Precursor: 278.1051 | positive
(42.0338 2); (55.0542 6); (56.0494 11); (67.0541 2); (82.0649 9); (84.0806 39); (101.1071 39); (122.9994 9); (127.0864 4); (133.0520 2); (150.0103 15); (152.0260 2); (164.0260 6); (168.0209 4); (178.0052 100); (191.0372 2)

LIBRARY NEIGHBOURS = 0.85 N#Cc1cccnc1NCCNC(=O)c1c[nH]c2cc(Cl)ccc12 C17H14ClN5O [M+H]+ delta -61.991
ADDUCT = [M+H]+
CANDIDATE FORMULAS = C12H12FN5O2 (+1.2 ppm), C14H16ClN3O (-1.3 ppm), C12H20FNOS2 (+2.8 ppm), C10H17FN3O3P (-4.8 ppm); 12 CHNOPSFCl formulas within 5 ppm
FORMULA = C14H16ClN3O
NAME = 5-Chloro-N-(pyrrolidin-3-ylmethyl)-1H-indole-2-carboxamide
SMILES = Clc1ccc2[nH]c(C(=O)NCC3CCNC3)cc2c1
INSTRUMENT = Orbitrap ID-X
COLLISION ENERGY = NCE 60%
